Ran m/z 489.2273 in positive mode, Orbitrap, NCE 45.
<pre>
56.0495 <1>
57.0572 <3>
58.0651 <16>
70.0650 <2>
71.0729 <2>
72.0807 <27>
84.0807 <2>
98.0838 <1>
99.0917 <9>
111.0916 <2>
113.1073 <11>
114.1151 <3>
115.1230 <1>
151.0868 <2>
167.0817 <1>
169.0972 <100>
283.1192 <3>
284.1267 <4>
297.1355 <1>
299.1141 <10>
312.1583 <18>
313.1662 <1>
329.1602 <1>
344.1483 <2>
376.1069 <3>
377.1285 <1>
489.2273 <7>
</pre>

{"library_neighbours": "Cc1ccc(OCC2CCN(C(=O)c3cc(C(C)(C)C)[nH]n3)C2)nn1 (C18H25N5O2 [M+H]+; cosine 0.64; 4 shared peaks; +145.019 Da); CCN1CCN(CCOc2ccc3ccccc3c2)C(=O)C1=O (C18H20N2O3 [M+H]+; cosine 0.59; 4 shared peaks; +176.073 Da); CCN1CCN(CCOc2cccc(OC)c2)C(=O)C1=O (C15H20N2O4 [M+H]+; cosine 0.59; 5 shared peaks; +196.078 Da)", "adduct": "[M+H]+", "candidate_formulas": "C23H32N6O4S (-1.1 ppm), C17H34ClF5N4O4 (+2.4 ppm), C16H38ClN8O3PS (-2.8 ppm); 122 CHNOPSFCl formulas within 5 ppm", "formula": "C23H32N6O4S", "class": "Benzene and substituted derivatives / Benzenesulfonamides", "smiles": "O=c1nc(-c2cc(S(=O)(=O)N3CCN(CC)CC3)ccc2OCC)[nH]n2c(CCC)nc(C)c12"}
